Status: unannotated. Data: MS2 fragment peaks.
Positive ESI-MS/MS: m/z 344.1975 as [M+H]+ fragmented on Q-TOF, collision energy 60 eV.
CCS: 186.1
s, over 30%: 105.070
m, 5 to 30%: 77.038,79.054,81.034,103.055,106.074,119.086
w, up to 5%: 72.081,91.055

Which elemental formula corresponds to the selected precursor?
C19H26N3O3+
Which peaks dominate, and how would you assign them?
119.086 C9H11+; 81.034 C5H5O+; 79.054 C6H7+
Name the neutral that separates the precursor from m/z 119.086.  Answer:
C10H15N3O3
Which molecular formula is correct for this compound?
C19H25N3O3
Structural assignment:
Cc1ccccc1C(C)(C)CNC(=O)CNC(=O)NCc1ccco1
